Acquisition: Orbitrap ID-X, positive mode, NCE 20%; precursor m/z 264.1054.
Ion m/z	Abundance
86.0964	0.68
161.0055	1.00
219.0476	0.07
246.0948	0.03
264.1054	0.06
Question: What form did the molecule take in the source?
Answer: [M+H]+
Question: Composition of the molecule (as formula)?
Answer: C14H17NO2S
Question: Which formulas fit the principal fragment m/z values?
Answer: 219.0476 C12H11O2S+, 161.0055 C9H5OS+, 86.0964 C5H12N+
Question: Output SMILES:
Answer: CCN(CC(C)O)C(=O)c1ccc2sccc2c1
